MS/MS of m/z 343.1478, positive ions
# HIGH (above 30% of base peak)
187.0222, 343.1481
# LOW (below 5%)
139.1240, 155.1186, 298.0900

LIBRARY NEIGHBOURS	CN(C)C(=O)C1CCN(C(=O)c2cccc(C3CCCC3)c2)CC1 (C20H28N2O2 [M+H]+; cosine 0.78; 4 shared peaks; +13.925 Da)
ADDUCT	[M+H]+
CANDIDATE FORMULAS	C19H22N2O2S (+0.9 ppm), C16H26ClF3S (+2.7 ppm), C12H19FN8OS (+5.5 ppm), C21H20F2O2 (-7.6 ppm), C12H27N2O5PS (+7.9 ppm); 66 CHNOPSFCl formulas within 10 ppm
FORMULA	C19H22N2O2S
FRAGMENTS	187.0222 C11H7OS+
RDBE	10
GROUPS	amide, benzene ring, piperidine, thiophene
NAME	N-ethyl-1-(4-phenylthiophene-3-carbonyl)piperidine-4-carboxamide
SMILES	CCNC(=O)C1CCN(C(=O)c2cscc2-c2ccccc2)CC1
INSTRUMENT	Bruker timsTOF Pro 2
COLLISION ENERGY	20 eV
CCS	180.7
